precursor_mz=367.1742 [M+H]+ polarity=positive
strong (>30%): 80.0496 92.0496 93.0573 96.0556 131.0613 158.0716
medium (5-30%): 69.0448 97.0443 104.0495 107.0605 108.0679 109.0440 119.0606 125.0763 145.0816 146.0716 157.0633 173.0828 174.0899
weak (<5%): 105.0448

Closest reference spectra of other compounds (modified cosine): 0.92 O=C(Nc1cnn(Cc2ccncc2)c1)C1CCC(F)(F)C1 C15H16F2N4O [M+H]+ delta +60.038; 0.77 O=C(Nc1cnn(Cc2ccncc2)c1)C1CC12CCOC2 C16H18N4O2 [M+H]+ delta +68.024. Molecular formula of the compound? C18H21F3N4O. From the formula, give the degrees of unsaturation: 9. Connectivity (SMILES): O=C(CC1CCC(C(F)(F)F)CC1)Nc1cnn(Cc2ccncc2)c1. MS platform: Bruker timsTOF Pro 2. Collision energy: 60 eV. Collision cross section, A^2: 188.2.
